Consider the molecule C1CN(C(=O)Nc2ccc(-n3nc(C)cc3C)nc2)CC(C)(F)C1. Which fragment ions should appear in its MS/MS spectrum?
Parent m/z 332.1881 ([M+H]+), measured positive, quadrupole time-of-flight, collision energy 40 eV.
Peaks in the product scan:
  172.064  8.4
  174.067  4.8
  215.093  100.0
